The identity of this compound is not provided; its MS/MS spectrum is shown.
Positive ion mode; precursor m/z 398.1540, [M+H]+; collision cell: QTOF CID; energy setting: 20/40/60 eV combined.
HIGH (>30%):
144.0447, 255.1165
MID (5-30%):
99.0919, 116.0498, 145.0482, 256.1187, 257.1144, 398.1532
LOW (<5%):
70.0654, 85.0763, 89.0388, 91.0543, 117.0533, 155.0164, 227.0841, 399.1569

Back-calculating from [M+H]+, 398.1540 - 1.0073 yields a neutral mass of 397.1467 Da.
formula_candidates=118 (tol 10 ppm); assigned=C21H23N3O3S; error=+1.8 ppm; rdbe=12
The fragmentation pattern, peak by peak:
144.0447 C9H6NO+, loss of C12H18N2O2S
116.0498 C8H6N+, loss of C13H18N2O3S
99.0919 C5H11N2+, loss of C16H13NO3S
91.0543 C7H7+, loss of C14H17N3O3S
Our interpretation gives 3-[4-(4-methylbenzenesulfonyl)-1,4-diazepane-1-carbonyl]-1H-indole (C21H23N3O3S): Cc1ccc(S(=O)(=O)N2CCCN(C(=O)c3c[nH]c4ccccc34)CC2)cc1
